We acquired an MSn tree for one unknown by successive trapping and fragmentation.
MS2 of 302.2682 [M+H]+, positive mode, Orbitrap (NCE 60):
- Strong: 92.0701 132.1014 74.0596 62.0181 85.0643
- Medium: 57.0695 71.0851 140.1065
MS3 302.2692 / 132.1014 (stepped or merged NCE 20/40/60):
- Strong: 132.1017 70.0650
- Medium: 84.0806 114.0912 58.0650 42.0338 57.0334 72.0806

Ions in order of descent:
C17H36NO3+, minus C11H22O gives C6H14NO2+
{"formula": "C17H35NO3", "smiles": "CCC(C)(C)OCC(O)CN1C(C)(C)CC(O)CC1(C)C"}
